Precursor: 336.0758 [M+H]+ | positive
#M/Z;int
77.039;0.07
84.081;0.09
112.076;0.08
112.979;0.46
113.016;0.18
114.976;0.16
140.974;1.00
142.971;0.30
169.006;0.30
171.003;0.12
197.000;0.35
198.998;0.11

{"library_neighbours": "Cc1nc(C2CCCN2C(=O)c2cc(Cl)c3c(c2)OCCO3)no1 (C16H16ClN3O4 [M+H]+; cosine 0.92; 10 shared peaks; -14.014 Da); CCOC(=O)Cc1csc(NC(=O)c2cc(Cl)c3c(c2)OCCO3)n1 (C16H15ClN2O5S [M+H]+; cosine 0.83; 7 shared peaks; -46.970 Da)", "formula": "C15H14ClN3O4", "fragments": "197.000 C9H6ClO3+, 169.006 C8H6ClO2+, 140.974 C6H2ClO2+, 113.016 C6H6Cl+, 112.979 C5H2ClO+, 77.039 C6H5+", "groups": "amide, benzene ring, pyrrolidine, aryl chloride", "smiles": "O=C(c1cc(Cl)c2c(c1)OCCO2)N1CCCC1c1ncon1", "instrument": "Bruker timsTOF Pro 2", "collision_energy": "60 eV", "ccs": "174.9"}
